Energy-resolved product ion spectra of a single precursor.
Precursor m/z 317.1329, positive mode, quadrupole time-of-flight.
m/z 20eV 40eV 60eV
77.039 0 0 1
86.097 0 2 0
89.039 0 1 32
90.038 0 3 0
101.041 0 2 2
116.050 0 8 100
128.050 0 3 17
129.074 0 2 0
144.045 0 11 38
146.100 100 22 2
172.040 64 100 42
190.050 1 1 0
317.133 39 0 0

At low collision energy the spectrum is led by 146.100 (C7H16NS+); at high energy, 116.050 (C8H6N+) takes over.
Question: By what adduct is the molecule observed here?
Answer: [M+H]+
Question: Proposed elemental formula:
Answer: C17H20N2O2S
Question: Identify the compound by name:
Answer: 3-[2-(propan-2-yl)thiomorpholine-4-carbonyl]-1,4-dihydroquinolin-4-one
Question: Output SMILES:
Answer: CC(C)C1CN(C(=O)c2c[nH]c3ccccc3c2=O)CCS1
